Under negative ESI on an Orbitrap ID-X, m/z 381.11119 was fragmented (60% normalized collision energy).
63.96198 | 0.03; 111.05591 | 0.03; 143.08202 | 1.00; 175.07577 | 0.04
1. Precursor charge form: [M-H]-
2. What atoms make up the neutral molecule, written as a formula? C17H22N2O6S
3. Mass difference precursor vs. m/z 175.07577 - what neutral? C6H10N2O4S
4. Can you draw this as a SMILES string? COCCN1CN(S(=O)(=O)c2cc(C(=O)O)cc3c2CCCC3)CC1=O
